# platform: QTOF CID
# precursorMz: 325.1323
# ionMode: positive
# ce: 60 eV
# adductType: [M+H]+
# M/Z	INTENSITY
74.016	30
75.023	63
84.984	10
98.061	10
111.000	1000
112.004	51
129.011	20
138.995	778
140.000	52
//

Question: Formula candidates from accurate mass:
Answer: C12H14F2N8O (-2.6 ppm), C16H21ClN2O3 (+2.9 ppm), C14H17F5N2O (-3.3 ppm), C14H23ClF2N2S (+3.6 ppm); 49 CHNOPSFCl formulas within 10 ppm
Question: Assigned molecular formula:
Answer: C16H21ClN2O3
Question: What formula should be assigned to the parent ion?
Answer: C16H22ClN2O3+
Question: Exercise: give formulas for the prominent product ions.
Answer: 138.995 C7H4ClO+, 111.000 C6H4Cl+, 75.023 C6H3+
Question: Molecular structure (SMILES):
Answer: O=C(O)CCCN1CCCN(C(=O)c2ccc(Cl)cc2)CC1
